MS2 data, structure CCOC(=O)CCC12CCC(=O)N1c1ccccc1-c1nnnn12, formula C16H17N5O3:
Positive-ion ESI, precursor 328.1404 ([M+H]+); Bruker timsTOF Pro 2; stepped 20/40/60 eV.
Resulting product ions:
x = np.array([129.070,156.082,173.072,184.078,198.101,226.099,254.099,328.141])
relInt = np.array([0.30,0.53,0.32,1.00,0.21,0.39,0.26,0.58])
Collision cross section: 170.8
